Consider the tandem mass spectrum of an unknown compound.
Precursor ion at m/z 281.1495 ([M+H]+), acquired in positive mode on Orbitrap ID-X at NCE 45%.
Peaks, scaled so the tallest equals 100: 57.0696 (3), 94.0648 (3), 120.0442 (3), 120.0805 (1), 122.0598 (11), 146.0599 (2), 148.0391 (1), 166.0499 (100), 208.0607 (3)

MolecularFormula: C14H20N2O4. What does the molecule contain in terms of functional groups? carboxylic acid; primary amine; carbamate; benzene ring. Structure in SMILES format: CC(C)(C)OC(=O)Nc1ccc(C(N)CC(=O)O)cc1.
